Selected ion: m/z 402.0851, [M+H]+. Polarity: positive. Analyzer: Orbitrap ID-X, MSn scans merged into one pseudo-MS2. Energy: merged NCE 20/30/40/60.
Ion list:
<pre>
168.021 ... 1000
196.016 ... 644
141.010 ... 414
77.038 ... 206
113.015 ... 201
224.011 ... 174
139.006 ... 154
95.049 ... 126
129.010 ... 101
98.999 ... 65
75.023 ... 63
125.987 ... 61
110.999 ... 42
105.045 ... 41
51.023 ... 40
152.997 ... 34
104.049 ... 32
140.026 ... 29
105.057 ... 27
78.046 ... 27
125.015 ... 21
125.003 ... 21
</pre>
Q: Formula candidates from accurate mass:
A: C19H16ClN3O5 (-0.1 ppm), C12H16ClN9O3S (-1.8 ppm), C12H13ClF5N7O (-3.0 ppm), C22H15ClF3NO (-4.0 ppm); 100 CHNOPSFCl formulas within 5 ppm
Q: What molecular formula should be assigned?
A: C19H16ClN3O5
Q: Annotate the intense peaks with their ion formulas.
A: 196.016 C9H7ClNO2+, 168.021 C8H7ClNO+, 141.010 C7H6ClO+
Q: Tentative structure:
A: c1cc(Cl)cc2c1OCC(=O)N2Cc1nc(-c2ccc(OC)cc2OC)no1
